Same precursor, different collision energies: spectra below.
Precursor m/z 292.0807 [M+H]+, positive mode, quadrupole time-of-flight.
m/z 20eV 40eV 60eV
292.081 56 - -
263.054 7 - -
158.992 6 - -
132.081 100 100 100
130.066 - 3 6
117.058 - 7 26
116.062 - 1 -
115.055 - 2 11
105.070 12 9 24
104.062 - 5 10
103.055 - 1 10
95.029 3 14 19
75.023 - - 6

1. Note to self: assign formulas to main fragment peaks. 117.058 C8H7N+; 115.055 C9H7+; 105.070 C8H9+; 104.062 C8H8+; 95.029 C6H4F+
2. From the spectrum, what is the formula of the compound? C15H14FNO2S
3. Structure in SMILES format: O=S(=O)(c1cccc(F)c1)N1CCc2ccccc2C1
